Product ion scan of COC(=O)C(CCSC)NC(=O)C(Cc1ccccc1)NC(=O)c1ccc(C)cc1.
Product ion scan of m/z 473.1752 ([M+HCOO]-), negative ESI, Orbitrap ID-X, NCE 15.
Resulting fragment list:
Mz <- c(427.168, 395.143, 292.100, 260.074)
rel <- c(1.00, 0.08, 0.11, 0.05)
ion <- c("C23H27N2O4S-", "C22H23N2O3S-", NA, "C14H14NO2S-")
